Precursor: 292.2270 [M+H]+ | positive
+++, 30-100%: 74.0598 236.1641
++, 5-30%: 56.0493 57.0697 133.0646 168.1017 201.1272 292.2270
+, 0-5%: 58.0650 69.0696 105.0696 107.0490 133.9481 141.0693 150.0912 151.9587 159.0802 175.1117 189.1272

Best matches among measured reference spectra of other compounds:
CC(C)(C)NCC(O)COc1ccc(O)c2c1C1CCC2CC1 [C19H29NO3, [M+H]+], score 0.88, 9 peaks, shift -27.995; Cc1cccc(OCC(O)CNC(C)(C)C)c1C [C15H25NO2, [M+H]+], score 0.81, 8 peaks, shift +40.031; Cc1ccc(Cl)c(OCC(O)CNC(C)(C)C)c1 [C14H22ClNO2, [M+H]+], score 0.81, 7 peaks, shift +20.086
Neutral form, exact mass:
291.2198
Anyone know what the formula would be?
C18H29NO2
Exercise: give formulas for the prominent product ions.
236.1641 C14H22NO2+, 201.1272 C14H17O+, 74.0598 C3H8NO+
Losses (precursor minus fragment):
C4H8 (butene) to 236.1641
Compound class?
Phenol ethers
Compound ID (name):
penbutolol
Report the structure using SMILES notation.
CC(C)(C)NCC(O)COc1ccccc1C1CCCC1
Instrument:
Orbitrap ID-X
Which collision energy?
NCE 30%
